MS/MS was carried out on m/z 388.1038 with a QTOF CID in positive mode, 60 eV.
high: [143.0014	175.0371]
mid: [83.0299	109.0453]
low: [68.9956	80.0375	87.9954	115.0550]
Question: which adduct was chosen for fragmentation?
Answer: [M+H]+
Question: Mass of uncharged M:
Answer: 387.0961
Question: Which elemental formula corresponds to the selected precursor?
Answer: C17H18ClF3N3O2+
Question: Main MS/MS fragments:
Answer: 175.0371 C8H6F3O+
Question: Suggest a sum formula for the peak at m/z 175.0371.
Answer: C8H6F3O+
Question: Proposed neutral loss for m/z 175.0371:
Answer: C9H12ClN3O
Question: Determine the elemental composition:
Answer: C17H17ClF3N3O2
Question: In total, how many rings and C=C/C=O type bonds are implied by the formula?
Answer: 9
Question: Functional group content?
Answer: amide, benzene ring, pyrazole, trifluoromethyl, aryl chloride
Question: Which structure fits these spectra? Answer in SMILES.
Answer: Cn1cc(Cl)c(C(=O)NCC2(c3cccc(OC(F)(F)F)c3)CCC2)n1
